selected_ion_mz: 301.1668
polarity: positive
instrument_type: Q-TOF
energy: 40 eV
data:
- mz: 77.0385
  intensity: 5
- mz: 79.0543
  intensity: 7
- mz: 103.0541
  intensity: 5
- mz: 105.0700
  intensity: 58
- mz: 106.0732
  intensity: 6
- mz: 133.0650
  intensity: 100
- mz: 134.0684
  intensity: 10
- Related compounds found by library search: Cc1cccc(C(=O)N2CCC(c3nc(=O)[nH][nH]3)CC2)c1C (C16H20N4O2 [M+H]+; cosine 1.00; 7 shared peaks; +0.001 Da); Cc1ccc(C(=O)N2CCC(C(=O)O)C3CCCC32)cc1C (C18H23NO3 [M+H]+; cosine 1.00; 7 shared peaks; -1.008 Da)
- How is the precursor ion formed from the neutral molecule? [M+H]+
- Candidate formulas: C9H20N10S (+0.7 ppm), C16H20N4O2 (+3.0 ppm), C16H28OS2 (+4.6 ppm), C13H26F2O3S (+8.2 ppm), C13H24N4O2S (-8.2 ppm); 25 CHNOPSFCl formulas within 10 ppm
- Candidate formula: C16H20N4O2
- Top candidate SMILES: Cc1ccc(C(=O)N2CCC(c3nnc(N)o3)CC2)c(C)c1
- Which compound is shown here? 5-[1-(2,4-dimethylbenzoyl)piperidin-4-yl]-1,3,4-oxadiazol-2-amine
